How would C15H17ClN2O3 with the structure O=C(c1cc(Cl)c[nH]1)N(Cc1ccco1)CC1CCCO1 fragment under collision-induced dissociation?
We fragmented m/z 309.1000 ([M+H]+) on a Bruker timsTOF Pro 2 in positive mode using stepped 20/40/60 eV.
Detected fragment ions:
STRONG (>30%) | 81.034 [C5H5O+]
MEDIUM (5-30%) | 309.099 [C15H18ClN2O3+]; 208.017 [C10H7ClNO2+]; 182.036; 128.072 [C6H10NO2+]; 117.059 [C8H7N+]; 102.092 [C5H12NO+]
WEAK (<5%) | 180.021 [C9H7ClNO+]
